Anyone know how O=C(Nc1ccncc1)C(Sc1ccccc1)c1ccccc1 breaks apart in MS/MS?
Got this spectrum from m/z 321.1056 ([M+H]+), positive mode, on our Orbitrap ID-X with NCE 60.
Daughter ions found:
pk 67.041 3, pk 90.046 2 (C7H6+), pk 94.052 33 (C5H6N2+), pk 95.060 100 (C5H7N2+), pk 96.044 2, pk 118.041 10 (C8H6O+), pk 183.092 18 (C12H11N2+)
